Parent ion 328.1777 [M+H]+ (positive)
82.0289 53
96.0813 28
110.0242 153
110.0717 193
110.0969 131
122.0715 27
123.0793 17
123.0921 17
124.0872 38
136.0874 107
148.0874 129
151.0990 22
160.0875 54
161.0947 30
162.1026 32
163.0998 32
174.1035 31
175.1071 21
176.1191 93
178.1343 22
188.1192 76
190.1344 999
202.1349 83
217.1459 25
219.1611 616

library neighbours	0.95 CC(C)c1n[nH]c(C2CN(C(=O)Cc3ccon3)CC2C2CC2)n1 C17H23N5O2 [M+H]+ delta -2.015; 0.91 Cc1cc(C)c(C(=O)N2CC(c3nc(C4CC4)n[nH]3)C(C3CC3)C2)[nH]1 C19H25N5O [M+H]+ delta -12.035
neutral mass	327.1695
candidate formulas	C15H26N3O3P (-2.3 ppm), C17H21N5O2 (+2.7 ppm), C16H26ClN3O2 (-2.8 ppm), C14H25ClF3N3 (+4.6 ppm), C10H26FN7S2 (+8.9 ppm); 30 CHNOPSFCl formulas within 10 ppm
formula	C17H21N5O2
groups	amide; pyrrolidine
smiles	n1c(C2CC2)n[nH]c1C1CN(C(=O)Cc2ccon2)CC1C1CC1
instrument	Bruker timsTOF Pro 2
collision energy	40 eV
ccs	173.0
